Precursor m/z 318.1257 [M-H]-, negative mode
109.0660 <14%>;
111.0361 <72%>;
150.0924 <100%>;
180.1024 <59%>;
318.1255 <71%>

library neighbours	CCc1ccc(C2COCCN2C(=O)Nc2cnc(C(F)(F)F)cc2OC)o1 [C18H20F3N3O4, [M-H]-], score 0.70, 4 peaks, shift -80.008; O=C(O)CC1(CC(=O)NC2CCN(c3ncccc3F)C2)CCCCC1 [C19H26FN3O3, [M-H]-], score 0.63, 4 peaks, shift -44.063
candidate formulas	C16H18FN3O3 (-0.8 ppm), C10H19FN7O2P (+2.5 ppm), C19H17N3O2 (+2.8 ppm), C11H18F5N3O2 (+3.3 ppm), C13H19F2N3O4 (-4.3 ppm); 43 CHNOPSFCl formulas within 10 ppm
formula	C16H18FN3O3
rdbe	9
smiles	c1nccc(NC(=O)N2CCOCC2c2ccc(CC)o2)c1F
instrument	Bruker timsTOF Pro 2
collision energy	20 eV
ccs	179.4
